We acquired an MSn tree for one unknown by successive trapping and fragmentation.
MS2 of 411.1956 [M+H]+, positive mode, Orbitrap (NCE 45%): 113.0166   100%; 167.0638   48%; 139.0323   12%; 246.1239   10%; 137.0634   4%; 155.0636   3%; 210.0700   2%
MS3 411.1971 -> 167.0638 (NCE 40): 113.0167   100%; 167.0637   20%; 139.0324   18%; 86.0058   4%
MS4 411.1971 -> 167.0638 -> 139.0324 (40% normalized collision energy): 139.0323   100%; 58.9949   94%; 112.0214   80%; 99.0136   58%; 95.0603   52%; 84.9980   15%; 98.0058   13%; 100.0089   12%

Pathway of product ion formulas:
C21H27N6OS+ -(C13H16N4O)-> C8H11N2S+ -(C2H4)-> C6H7N2S+
Formula	C21H26N6OS
Smiles	Cc1nc(C(=O)NC2CCN(c3nccs3)CC2)nn1-c1ccccc1C(C)C
